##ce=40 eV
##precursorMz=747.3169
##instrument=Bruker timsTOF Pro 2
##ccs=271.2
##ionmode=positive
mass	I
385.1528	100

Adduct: [2M+Na]+
Neutral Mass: 362.1630
Formula: C22H22N2O3
Fragments: 385.1528 C22H22N2NaO3+
